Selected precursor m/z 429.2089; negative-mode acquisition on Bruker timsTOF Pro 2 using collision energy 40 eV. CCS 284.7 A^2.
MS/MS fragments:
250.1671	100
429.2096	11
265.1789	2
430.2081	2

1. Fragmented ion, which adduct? [M-H]-
2. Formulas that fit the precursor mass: C21H30N6O2S (+2.5 ppm), C19H32FN4O4P (+3.8 ppm), C22H31N4O3P (+6.5 ppm), C18H36FO8P (+7.0 ppm); 122 CHNOPSFCl formulas within 10 ppm
3. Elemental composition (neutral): C21H30N6O2S
4. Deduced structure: CCN1CCN(C2CCN(C(=O)Nc3nnc(Cc4cccc(OC)c4)s3)C2)CC1
